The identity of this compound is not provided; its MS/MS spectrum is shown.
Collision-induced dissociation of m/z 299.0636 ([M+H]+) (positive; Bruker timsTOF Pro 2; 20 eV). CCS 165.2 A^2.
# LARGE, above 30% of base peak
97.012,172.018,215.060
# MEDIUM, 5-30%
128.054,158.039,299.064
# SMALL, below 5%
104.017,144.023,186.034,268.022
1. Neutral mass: 298.0558
2. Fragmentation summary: 268.022 C10H10N3O2S2+, 215.060 C7H11N4O2S+, 172.018 C5H6N3O2S+, 128.054 C6H10NS+, 97.012 C5H5S+
3. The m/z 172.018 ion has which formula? C5H6N3O2S+
4. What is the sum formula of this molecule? C11H14N4O2S2
5. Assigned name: N-methyl-2-[(4-methyl-5-oxo-4,5-dihydro-1H-1,2,4-triazol-3-yl)sulfanyl]-N-[(thiophen-2-yl)methyl]acetamide
6. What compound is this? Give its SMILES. CN(Cc1cccs1)C(=O)CSc1n[nH]c(=O)n1C
